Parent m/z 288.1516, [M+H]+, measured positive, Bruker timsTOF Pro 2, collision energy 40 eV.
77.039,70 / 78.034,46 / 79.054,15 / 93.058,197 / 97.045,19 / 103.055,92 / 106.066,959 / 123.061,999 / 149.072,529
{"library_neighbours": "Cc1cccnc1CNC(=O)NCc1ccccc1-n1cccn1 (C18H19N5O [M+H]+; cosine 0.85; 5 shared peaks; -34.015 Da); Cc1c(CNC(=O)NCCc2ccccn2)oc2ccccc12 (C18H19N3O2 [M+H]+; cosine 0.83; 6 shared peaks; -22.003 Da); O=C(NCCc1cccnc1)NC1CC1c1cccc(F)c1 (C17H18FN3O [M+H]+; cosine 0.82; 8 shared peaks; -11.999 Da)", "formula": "C16H18FN3O", "precursor_ion": "C16H19FN3O+", "fragments": "149.072 C8H9N2O+, 123.061 C8H8F+, 106.066 C7H8N+", "smiles": "Cc1ccc(CNC(=O)NCCc2cccnc2)cc1F", "name": "3-[(3-fluoro-4-methylphenyl)methyl]-1-[2-(pyridin-3-yl)ethyl]urea"}
